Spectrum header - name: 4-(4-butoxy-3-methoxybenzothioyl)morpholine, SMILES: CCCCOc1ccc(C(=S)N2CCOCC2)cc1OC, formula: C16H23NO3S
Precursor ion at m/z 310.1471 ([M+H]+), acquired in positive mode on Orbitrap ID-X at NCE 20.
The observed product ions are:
```text
- 130.032 | 11 = C5H8NOS+;
- 167.016 | 11 = C8H7O2S+;
- 223.079 | 49 = C12H15O2S+;
- 310.147 | 100 = C16H24NO3S+
```
